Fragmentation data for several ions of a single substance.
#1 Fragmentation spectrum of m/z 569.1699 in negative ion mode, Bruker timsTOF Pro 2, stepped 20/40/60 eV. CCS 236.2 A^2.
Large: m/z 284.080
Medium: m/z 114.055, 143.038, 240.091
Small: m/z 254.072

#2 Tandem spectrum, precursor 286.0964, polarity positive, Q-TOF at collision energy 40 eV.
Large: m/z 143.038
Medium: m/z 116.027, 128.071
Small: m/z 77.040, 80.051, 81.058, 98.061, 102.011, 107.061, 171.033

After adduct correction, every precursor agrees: 285.0886 from 569.1699 as [2M-H]-, 285.0891 from 286.0964 as [M+H]+.
Q: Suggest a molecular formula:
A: C12H16ClN3O3
Q: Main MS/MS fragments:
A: from the [2M-H]- precursor, 284.080 C12H15ClN3O3-, 240.091 C11H15ClN3O-, 143.038 C6H8ClN2-, 114.055 C5H8NO2-
Q: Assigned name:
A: 1-[2-(4-chloro-3,5-dimethyl-1H-pyrazol-1-yl)acetyl]pyrrolidine-3-carboxylic acid
Q: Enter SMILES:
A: Cc1nn(CC(=O)N2CCC(C(=O)O)C2)c(C)c1Cl
